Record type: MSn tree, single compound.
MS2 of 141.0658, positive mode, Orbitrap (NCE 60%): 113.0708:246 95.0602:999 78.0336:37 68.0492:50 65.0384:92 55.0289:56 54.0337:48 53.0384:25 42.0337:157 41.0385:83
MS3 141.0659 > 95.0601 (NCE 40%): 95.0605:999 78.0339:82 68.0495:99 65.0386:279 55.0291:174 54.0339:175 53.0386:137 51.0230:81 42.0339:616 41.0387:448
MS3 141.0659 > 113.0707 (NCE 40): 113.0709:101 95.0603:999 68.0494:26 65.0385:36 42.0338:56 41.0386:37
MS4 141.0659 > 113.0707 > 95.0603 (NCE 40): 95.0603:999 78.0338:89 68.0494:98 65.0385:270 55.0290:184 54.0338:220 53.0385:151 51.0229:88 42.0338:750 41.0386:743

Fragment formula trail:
C6H9N2O2+ -(CH2O2)-> C5H7N2+
C6H9N2O2+ -(CO)-> C5H9N2O+ -(H2O)-> C5H7N2+
1. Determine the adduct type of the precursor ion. [M+H]+
2. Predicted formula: C6H8N2O2
3. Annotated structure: Cc1cc(CC(=O)O)n[nH]1
